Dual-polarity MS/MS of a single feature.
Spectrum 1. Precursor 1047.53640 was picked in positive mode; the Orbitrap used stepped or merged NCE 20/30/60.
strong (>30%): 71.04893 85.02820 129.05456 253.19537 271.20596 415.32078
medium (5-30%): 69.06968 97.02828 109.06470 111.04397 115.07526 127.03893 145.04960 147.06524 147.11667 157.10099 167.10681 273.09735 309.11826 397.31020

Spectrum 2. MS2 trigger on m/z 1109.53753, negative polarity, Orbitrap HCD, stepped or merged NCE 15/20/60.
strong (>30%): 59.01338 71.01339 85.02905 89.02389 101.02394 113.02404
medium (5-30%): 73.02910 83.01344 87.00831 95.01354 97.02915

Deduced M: 1064.5397 from 1047.53640 as [M+H-H2O]+, 1064.5393 from 1109.53753 as [M+HCOO]-.
Question: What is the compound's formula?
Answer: C51H84O23
Question: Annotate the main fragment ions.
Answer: from the [M+H-H2O]+ precursor, 147.06524 C6H11O4+, 145.04960 C6H9O4+, 129.05456 C6H9O3+, 85.02820 C4H5O2+, 71.04893 C4H7O+
Question: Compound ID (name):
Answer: Protodeltonin
Question: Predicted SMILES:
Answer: CC(CCC1(O)OC2CC3C4CC=C5CC(OC6OC(CO)C(OC7OC(CO)C(O)C(O)C7O)C(O)C6OC6OC(C)C(O)C(O)C6O)CCC5(C)C4CCC3(C)C2C1C)COC1OC(CO)C(O)C(O)C1O
Question: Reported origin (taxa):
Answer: Balanites aegyptiaca, Trigonella foenum-graecum and 6 more
